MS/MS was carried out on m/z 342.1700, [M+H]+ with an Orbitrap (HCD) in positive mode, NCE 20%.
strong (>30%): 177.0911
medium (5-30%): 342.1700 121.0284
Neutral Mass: 341.1627
Formula: C20H23NO4
Fragments: 177.0911 C11H13O2+, 121.0284 C7H5O2+
Smiles: CCCCOc1ccc(C(=O)NCC2COc3ccccc3O2)cc1
